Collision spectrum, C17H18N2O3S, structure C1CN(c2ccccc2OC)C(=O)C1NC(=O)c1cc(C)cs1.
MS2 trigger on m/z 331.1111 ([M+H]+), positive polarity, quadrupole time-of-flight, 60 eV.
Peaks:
m/z 125.0058[100] | 97.0111[20] | 120.0447[10] | 130.0655[6] | 121.0520[5] | 147.0682[4] | 146.0609[4]
CCS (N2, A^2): 179.7
